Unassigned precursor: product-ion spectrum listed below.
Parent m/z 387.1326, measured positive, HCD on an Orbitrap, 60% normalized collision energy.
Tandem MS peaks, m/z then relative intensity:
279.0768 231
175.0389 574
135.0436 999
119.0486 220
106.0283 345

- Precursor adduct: [M+H]+
- Based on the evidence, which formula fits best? C23H18N2O4
- Candidate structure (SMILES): COc1ccc(C(=O)c2oc3cc(NC(=O)c4ccncc4)ccc3c2C)cc1
